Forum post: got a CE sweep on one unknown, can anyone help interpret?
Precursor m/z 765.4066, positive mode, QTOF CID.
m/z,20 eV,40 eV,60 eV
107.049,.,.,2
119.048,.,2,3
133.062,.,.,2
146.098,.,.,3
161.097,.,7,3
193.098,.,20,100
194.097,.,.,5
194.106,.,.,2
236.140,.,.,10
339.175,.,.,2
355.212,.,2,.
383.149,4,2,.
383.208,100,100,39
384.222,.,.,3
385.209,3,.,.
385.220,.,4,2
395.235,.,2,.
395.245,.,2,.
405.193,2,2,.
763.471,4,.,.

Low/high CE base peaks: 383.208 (C21H27N4O3+) / 193.098 (C10H13N2O2+).
Question: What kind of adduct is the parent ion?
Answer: [2M+H]+
Question: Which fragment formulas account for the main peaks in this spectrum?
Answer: 383.208 C21H27N4O3+, 236.140 C12H18N3O2+, 193.098 C10H13N2O2+
Question: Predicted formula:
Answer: C21H26N4O3
Question: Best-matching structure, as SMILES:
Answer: Cc1ccc(N2CCN(C(=O)c3nn(C)c4c3CC(C)OC4C)CC2=O)cc1
